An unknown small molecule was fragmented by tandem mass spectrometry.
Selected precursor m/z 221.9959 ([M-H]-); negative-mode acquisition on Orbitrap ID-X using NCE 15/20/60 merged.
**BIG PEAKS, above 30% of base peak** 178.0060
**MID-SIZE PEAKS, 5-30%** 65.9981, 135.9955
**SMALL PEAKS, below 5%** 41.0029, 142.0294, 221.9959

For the [M-H]- case the neutral comes to 221.9959 + 1.0073 = 223.0032 Da.
Mass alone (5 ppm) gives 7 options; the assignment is C10H6ClNO3, error -2.0 ppm, RDBE 8.
How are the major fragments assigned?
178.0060 C9H5ClNO-, loss of carbon dioxide (CO2)
65.9981 C3NO-, loss of C7H5ClO2
The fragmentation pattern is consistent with O=C(O)c1cnoc1-c1ccc(Cl)cc1, formula C10H6ClNO3.
